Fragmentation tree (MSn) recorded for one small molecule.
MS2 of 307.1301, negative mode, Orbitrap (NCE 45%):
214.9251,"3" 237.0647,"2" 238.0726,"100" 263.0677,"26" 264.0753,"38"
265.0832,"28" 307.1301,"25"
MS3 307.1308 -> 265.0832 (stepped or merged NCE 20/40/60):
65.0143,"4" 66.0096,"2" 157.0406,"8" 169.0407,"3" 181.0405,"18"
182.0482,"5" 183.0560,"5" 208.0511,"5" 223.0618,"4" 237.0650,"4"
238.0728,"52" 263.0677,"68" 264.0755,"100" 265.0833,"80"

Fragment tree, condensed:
C16H15N6O- -(C3H6)-> C13H9N6O-
Determine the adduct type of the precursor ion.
[M-H]-
What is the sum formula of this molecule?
C16H16N6O
Identify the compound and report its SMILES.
CC(C)n1nc(-c2cc3cc(O)ccc3[nH]2)c2c(N)ncnc21
